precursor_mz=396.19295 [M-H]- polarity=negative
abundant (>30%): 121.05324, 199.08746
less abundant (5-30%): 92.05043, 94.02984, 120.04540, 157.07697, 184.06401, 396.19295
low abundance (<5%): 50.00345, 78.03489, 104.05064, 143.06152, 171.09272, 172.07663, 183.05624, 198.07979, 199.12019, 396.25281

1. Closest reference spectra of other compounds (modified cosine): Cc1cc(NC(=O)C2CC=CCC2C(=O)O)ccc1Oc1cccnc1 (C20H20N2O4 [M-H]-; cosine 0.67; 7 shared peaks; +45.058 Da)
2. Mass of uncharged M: 397.2002
3. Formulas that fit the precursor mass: C22H27N3O4 (+0.2 ppm), C14H28F5N3O4 (+0.6 ppm), C18H31F3NO3P (+2.2 ppm), C23H23N7 (-3.2 ppm); 35 CHNOPSFCl formulas within 5 ppm
4. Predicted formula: C22H27N3O4
5. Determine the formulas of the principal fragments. 199.08746 C12H11N2O-; 184.06401 C11H8N2O-; 157.07697 C10H9N2-; 121.05324 C7H7NO-; 94.02984 C5H4NO-
6. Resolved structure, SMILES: Cc1cc(Oc2ccncc2)ccc1NC(=O)NCC12CCC(CO)(CC1)OC2
7. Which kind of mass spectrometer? Orbitrap ID-X, MSn scans merged into one pseudo-MS2
8. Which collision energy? stepped or merged NCE 20/30/40/60
